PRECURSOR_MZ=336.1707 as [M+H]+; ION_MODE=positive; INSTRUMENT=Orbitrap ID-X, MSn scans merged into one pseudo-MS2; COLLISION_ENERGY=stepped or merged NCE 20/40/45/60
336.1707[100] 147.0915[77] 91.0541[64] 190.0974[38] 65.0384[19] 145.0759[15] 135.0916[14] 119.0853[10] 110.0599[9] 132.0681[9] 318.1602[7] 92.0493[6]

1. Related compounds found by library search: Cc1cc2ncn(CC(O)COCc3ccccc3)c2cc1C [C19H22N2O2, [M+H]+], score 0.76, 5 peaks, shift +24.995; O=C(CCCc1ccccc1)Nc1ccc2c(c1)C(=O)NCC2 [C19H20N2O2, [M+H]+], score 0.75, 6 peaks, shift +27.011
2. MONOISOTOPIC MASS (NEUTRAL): 335.1634
3. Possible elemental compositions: C20H21N3O2 (+0.1 ppm), C11H23FN7O2P (-0.2 ppm), C17H25ClF3N (+2.0 ppm), C12H25N5O4S (+2.1 ppm); 19 CHNOPSFCl formulas within 5 ppm
4. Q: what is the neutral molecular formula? C20H21N3O2
5. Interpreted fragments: 190.0974 C10H12N3O+, 147.0915 C9H11N2+, 145.0759 C9H9N2+, 119.0853 C9H11+, 91.0541 C7H7+
6. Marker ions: 91.0541 = benzyl/tropylium
7. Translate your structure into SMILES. CCC(C(=O)Nc1c(C)nc2ccc(C)cn2c1=O)c1ccccc1
